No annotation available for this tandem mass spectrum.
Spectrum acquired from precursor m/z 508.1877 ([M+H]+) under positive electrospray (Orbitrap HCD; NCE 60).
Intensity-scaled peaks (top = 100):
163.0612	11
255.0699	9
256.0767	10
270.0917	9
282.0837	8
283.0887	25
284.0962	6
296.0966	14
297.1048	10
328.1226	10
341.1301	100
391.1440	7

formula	C23H25N9O3S
smiles	CNc1ccc(-c2nc(N3CCOCC3)c3sc(CN(C)c4ncc(C(=O)NO)cn4)cc3n2)cn1
